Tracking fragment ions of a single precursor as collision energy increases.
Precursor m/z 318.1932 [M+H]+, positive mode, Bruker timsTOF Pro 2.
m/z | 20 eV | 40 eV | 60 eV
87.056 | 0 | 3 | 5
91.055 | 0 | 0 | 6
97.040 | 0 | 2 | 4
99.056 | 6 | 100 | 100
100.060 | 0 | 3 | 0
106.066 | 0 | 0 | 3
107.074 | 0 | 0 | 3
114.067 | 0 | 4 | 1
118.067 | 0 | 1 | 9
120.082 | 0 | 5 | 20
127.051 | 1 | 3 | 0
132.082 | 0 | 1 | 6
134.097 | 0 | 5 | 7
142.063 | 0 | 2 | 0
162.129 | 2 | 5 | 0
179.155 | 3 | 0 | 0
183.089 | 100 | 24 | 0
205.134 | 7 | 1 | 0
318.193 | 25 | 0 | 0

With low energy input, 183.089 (C7H11N4O2+) is the prominent product ion; with high energy input, 99.056 (C4H7N2O+) is.
- For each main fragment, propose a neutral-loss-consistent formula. 183.089 C7H11N4O2+, 120.082 C8H10N+, 99.056 C4H7N2O+
- Give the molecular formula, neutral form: C16H23N5O2
- Structural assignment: CCN(CCNC(=O)NCc1nc(C)no1)c1ccccc1C
